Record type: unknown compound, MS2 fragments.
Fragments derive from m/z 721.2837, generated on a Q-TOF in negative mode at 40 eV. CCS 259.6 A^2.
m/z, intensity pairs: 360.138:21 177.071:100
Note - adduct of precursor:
[2M-H]-
Monoisotopic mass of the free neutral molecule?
361.1460
What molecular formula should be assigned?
C18H23N3O3S
Functional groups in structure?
sulfonamide, urea, benzene ring, piperidine
Predicted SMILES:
NS(=O)(=O)CC1CCN(C(=O)NCc2ccc3ccccc3c2)CC1
